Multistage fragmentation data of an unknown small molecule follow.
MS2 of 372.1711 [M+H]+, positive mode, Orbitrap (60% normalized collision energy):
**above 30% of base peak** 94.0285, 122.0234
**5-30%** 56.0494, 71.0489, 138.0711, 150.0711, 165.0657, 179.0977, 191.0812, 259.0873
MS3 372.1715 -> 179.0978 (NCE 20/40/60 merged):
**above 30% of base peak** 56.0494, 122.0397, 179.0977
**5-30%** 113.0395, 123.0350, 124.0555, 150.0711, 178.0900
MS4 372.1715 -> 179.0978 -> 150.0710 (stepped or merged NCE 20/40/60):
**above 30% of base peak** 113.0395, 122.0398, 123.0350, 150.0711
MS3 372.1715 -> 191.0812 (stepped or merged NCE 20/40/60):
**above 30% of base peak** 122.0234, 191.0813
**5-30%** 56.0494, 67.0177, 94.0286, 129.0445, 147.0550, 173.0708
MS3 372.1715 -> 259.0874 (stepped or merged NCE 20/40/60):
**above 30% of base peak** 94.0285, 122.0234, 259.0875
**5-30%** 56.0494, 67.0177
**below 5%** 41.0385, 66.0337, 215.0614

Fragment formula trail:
C20H23FN3O3+ -(C10H11NO3)-> C10H12FN2+ -(CH3N)-> C9H9FN+
C20H23FN3O3+ -(C10H12FNO)-> C10H11N2O2+
{"formula": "C20H22FN3O3", "smiles": "C1OCCC1Oc1cc(C(=O)N2CCN(c3ccc(F)cc3)CC2)ccn1"}
